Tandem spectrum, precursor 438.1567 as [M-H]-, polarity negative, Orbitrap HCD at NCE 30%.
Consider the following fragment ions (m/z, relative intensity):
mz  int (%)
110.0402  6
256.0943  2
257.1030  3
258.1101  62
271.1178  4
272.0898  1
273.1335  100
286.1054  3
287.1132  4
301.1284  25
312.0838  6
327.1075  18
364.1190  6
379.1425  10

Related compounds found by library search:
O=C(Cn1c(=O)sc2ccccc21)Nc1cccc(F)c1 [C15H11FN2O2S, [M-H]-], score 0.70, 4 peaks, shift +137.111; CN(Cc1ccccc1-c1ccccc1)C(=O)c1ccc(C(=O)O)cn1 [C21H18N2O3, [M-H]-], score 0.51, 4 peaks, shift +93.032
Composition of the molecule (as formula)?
C22H22FN5O4
Q: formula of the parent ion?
C22H21FN5O4-
What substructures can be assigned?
amide, methoxy, benzene ring, pyrimidine, aryl fluoride
Enter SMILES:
CCCc1nc2c3cc(OC)c(OC)cc3n(CC(=O)Nc3ccc(F)cc3)c(=O)n2n1
